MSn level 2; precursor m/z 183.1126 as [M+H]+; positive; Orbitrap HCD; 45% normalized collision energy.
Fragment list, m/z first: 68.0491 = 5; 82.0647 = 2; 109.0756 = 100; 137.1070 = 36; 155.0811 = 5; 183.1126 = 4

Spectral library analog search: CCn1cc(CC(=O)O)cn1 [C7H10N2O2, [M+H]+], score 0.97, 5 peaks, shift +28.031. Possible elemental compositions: C9H14N2O2 (-1.1 ppm), C4H15ClN6 (+3.6 ppm). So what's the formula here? C9H14N2O2. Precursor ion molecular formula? C9H15N2O2+. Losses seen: C2H4 (ethylene) to 155.0811; CH2O2 (formic acid (or H2O + CO)) to 137.1070. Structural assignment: c1(CC(=O)O)c(C)nn(CC)c1C.
